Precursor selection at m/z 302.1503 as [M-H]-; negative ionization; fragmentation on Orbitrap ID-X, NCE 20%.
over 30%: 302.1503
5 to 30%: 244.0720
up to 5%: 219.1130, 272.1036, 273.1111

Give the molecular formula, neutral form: C16H21N3O3
Formula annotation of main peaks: 273.1111 C14H15N3O3-, 244.0720 C12H10N3O3-
Proposed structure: CCOc1ccc(CNc2nc(=O)cc(C)[nH]2)cc1OCC
